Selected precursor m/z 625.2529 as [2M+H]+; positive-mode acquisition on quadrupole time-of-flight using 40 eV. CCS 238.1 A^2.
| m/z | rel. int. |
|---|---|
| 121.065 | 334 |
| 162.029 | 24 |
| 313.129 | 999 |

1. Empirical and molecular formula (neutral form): C16H16N4O3
2. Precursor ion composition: C32H33N8O6+
3. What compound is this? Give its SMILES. COc1cccc(CN(C)C(=O)c2cnc3[nH]c(=O)[nH]c3c2)c1
